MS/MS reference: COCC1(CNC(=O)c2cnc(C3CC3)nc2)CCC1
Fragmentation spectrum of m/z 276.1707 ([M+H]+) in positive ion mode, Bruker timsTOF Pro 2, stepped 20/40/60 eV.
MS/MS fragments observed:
ions:
- [119.061, 11, "C7H7N2+"]
- [121.077, 6, "C7H9N2+"]
- [137.072, 6]
- [147.056, 33, "C8H7N2O+"]
- [149.072, 8, "C8H9N2O+"]
- [164.083, 10, "C8H10N3O+"]
- [276.171, 100, "C15H22N3O2+"]
CCS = 172.3
